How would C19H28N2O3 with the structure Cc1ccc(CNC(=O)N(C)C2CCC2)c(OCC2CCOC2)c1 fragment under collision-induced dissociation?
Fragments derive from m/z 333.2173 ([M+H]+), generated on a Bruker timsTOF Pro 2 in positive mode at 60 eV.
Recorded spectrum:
M/Z|norm. int.
77.0386|0.257
79.0543|0.407
83.0494|0.278
91.0543|0.851
105.0700|0.918
107.0858|0.250
115.0545|0.188
129.0700|0.463
133.1012|0.250
135.0806|1.000
145.0648|0.176
146.0722|0.365
157.0646|0.427
159.0805|0.212
171.0805|0.209
172.0882|0.469
